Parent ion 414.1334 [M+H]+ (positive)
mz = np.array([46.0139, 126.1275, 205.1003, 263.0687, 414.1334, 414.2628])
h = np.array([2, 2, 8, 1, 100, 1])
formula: C18H27N3O2S3
fragments: 205.1003 C8H17N2O2S+
name: N-[2-(2-METHYLPIPERIDIN-1-YL)ETHYL]-5-[4-(PROPAN-2-YL)-1,3-THIAZOL-2-YL]THIOPHENE-2-SULFONAMIDE
smiles: CC(C)c1csc(-c2ccc(S(=O)(=O)NCCN3CCCCC3C)s2)n1
instrument: Orbitrap ID-X
collision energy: NCE 20%
